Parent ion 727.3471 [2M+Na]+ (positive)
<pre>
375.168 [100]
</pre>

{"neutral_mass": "352.1787", "formula": "C21H24N2O3", "instrument": "Bruker timsTOF Pro 2", "collision_energy": "20 eV", "ccs": "258.9"}
